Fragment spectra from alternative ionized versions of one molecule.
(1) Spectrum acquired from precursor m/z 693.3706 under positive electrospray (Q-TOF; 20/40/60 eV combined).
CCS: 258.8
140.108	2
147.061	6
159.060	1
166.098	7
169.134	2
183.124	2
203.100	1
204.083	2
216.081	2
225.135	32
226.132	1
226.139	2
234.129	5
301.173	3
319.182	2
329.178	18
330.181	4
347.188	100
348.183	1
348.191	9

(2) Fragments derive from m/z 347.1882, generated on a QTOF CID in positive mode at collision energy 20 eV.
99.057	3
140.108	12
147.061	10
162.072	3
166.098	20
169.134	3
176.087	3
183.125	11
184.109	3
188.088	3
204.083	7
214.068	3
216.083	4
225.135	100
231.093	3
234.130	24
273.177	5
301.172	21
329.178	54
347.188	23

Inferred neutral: 346.1817 from 693.3706 as [2M+H]+, 346.1809 from 347.1882 as [M+H]+
Provide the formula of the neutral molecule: C18H23FN4O2. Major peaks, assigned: from the [M+H]+ precursor, 329.178 C18H22FN4O+, 225.135 C10H17N4O2+, 147.061 C10H8F+. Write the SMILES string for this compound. CC(C)CCn1cc(C(=O)N2CC(O)CC2c2cccc(F)c2)nn1.
